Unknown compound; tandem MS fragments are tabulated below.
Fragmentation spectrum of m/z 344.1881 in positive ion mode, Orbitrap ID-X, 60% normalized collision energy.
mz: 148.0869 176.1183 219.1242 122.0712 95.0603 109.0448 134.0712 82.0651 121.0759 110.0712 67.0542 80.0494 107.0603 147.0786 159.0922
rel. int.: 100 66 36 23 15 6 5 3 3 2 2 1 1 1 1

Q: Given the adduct [M+H]+, what is the neutral mass? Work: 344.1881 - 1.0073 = 343.1808 Da.
Formula: C18H22FN5O, 0.0 ppm, RDBE 10 (one of 19 candidates at 5 ppm).
The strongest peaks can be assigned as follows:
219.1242 C11H15N4O+, loss of C7H8FN
176.1183 C10H14N3+, loss of C8H9FN2O
148.0869 C8H10N3+, loss of C10H13FN2O
122.0712 C6H8N3+, loss of C12H15FN2O
95.0603 C5H7N2+, loss of C13H16FN3O
Putative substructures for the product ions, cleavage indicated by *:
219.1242 *C(=O)NC1CCCN(c2ccc(C)nn2)C1
176.1183 *C1CCCN(c2ccc(C)nn2)C1
95.0603 *c1ccc(C)nn1
Formula C18H22FN5O - structure c1(F)cccc(CNC(=O)NC2CCCN(c3ccc(C)nn3)C2)c1.
